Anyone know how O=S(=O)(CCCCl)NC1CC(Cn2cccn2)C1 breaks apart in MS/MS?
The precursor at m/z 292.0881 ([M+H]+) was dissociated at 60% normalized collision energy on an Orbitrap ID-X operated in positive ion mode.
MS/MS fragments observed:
- Large (>30%): 67.054 [C5H7+]	69.044 [C3H5N2+]
- Medium (5-30%): 41.038 [C3H5+]	65.038 [C5H5+]	81.044 [C4H5N2+]	84.080 [C5H10N+]
- Small (<5%): 42.034 [C2H4N+]	53.038 [C4H5+]	77.015 [C3H6Cl+]	135.091 [C8H11N2+]
